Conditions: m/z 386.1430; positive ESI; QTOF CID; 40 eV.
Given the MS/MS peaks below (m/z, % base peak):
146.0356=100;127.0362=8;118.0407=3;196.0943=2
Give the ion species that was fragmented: [M+H]+. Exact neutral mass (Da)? 385.1350. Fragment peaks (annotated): 127.0362 C7H5F2+. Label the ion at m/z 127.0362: C7H5F2+. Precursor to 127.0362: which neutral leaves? C12H13N5O2. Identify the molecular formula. C19H17F2N5O2. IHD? 13. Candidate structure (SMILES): O=C(NC1CCCN(Cc2ccc(F)cc2F)C1=O)c1cnn2cccnc12.
